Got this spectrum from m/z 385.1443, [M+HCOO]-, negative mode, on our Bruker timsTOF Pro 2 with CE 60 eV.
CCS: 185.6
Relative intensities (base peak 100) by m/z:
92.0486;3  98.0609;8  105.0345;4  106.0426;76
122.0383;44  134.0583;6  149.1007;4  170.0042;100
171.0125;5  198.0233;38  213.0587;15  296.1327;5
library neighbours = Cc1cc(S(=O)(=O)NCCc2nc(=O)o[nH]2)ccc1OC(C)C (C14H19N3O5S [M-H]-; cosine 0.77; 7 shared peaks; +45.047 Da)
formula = C16H24N2O4S
smiles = Cc1cc(S(=O)(=O)N2CC(C)C(C(N)=O)C2)ccc1OC(C)C
